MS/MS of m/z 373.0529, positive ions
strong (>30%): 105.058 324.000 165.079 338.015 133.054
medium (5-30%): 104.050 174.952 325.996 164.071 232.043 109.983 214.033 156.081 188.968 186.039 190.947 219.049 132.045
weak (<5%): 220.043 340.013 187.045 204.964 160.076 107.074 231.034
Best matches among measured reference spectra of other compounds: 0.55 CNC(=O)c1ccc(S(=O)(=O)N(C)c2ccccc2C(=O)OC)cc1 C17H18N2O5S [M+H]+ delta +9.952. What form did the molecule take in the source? [M+NH4]+. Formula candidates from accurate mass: C14H13NO6S2 (+1.8 ppm), C10H7ClFN9OS (+6.7 ppm), C14H10FNO7S (+8.1 ppm), C10H15ClN3O5PS (+9.1 ppm); 132 CHNOPSFCl formulas within 10 ppm. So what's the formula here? C14H13NO6S2. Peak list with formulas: 338.015 C14H12NO5S2+, 324.000 C13H10NO5S2+, 174.952 C5H3O3S2+, 164.071 C9H10NO2+, 133.054 C8H7NO+, 109.983 C5H2OS+, 105.058 C7H7N+, 104.050 C7H6N+. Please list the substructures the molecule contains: carboxylic acid, ester, methoxy, aniline nitrogen, sulfonamide, benzene ring, thiophene. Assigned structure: COC(=O)c1ccc(C)c(NS(=O)(=O)c2cc(C(=O)O)cs2)c1. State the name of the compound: 5-{[5-(methoxycarbonyl)-2-methylphenyl]sulfamoyl}thiophene-3-carboxylic acid. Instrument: Bruker timsTOF Pro 2. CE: 40 eV. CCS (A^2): 184.0.
